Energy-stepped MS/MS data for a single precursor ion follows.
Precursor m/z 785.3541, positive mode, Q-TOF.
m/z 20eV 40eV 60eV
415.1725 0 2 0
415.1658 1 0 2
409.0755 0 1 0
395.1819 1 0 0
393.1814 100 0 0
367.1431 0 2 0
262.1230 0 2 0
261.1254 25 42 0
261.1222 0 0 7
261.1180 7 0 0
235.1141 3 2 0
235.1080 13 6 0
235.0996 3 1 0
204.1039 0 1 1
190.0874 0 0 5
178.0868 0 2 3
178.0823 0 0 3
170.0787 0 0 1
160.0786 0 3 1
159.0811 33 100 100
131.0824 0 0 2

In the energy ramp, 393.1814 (C23H25N2O4+) starts as the base peak and 159.0811 (C11H11O+) ends as it.
Ion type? [2M+H]+
Identify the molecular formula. C23H24N2O4
Identify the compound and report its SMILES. Cc1c(C(C)NC(=O)COc2ccc(N3CCCC3=O)cc2)oc2ccccc12
